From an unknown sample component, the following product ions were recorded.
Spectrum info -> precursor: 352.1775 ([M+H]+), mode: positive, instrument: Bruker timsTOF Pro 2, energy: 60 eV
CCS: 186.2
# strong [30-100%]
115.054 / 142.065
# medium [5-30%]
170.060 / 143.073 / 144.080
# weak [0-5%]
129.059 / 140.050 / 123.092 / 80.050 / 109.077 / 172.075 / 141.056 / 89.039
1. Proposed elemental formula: C19H21N5O2
2. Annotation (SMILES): COCCn1nnc2c1CCN(C(=O)c1cnc3ccccc3c1C)C2
